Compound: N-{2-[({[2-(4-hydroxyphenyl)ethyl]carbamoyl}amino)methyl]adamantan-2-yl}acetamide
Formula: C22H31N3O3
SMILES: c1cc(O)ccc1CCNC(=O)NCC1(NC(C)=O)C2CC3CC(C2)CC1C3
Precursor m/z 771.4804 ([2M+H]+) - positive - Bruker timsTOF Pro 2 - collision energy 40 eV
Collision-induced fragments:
above 30% of base peak: 386.246,249.160,207.150,138.092. 5-30%: 327.207,223.182,121.066. below 5%: 368.233,326.222,206.155.
Ion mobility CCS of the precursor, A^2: 279.9
